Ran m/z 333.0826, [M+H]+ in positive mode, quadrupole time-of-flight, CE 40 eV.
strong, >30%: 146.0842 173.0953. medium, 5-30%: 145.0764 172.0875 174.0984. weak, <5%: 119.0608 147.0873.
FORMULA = C15H13FN4O2S
SMILES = Cn1ccnc1-c1cccc(NS(=O)(=O)c2cncc(F)c2)c1
